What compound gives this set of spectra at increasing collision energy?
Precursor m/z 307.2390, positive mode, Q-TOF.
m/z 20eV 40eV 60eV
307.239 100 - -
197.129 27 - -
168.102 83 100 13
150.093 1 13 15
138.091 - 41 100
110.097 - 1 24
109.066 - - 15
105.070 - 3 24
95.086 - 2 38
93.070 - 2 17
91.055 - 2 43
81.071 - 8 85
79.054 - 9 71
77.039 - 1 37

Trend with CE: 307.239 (C18H31N2O2+) dominant early, 138.091 (C8H12NO+) dominant late.
ADDUCT	[M+H]+
FORMULA	C18H30N2O2
SMILES	O=C(NCCC1=CCCCCC1)N1CCC2(CCOCC2)C1
NAME	N-[2-(cyclohept-1-en-1-yl)ethyl]-8-oxa-2-azaspiro[4.5]decane-2-carboxamide
